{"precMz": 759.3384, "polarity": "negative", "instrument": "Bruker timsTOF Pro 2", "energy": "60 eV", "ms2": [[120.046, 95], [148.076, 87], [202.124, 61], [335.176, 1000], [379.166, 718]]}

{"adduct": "[2M-H]-", "formula": "C22H24N2O4", "fragments": "379.166 C22H23N2O4-; 335.176 C21H23N2O2-; 202.124 C13H16NO-; 148.076 C9H10NO-; 120.046 C7H6NO-", "smiles": "O=C(CCc1ccc(C(=O)O)cc1)NC1CCN(C(=O)c2ccccc2)CC1"}
